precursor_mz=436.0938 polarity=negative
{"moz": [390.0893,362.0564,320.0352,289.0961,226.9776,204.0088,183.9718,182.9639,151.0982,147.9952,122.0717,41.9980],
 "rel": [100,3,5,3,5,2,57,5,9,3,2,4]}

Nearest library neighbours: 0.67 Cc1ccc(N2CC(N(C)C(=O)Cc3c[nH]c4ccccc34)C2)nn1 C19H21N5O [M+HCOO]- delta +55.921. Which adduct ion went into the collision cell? [M+HCOO]-. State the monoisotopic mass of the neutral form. 391.0967. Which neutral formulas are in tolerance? C13H24ClFNO7P (-1.8 ppm), C12H24F2N3O3PS2 (-2.2 ppm), C18H19Cl2N5O (-2.7 ppm), C21H14FN3O4 (-3.2 ppm), C18H24Cl2FNOS (+4.2 ppm); 83 CHNOPSFCl formulas within 5 ppm. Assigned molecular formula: C18H19Cl2N5O. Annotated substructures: amide, benzene ring, indole, piperidine, aryl chloride. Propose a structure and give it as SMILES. CCn1cnnc1C1CCN(C(=O)c2cc3c(Cl)c(Cl)ccc3[nH]2)CC1. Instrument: Orbitrap ID-X. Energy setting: NCE 15/20/60 merged.
